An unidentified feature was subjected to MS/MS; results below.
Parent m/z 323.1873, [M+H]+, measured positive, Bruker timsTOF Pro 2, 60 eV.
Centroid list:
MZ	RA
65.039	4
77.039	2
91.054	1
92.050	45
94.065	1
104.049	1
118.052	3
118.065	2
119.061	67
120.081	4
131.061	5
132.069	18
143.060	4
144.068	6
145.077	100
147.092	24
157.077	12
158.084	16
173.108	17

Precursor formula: C19H23N4O+. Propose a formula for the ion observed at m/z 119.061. C7H7N2+. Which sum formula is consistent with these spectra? C19H22N4O. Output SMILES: N(C(=O)CNC(C)c1nc2ccccc2n1CC)c1ccccc1.
